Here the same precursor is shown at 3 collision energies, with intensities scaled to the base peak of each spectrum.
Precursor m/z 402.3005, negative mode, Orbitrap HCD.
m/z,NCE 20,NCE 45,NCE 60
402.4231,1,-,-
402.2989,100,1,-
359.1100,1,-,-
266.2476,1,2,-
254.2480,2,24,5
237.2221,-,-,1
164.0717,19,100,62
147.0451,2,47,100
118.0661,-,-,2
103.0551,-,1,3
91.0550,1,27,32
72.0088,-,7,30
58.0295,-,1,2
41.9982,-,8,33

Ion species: [M-H]-
Can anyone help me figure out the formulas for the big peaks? 254.2480 C16H32NO-; 164.0717 C9H10NO2-; 147.0451 C9H7O2-; 91.0550 C7H7-; 72.0088 C2H2NO2-; 41.9982 CNO-
Which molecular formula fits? C25H41NO3
Best-matching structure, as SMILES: CC(C)CCCCCCCCCCCCC(=O)NC(Cc1ccccc1)C(=O)O
Chemical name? 2-(14-methylpentadecanoylamino)-3-phenylpropanoic acid
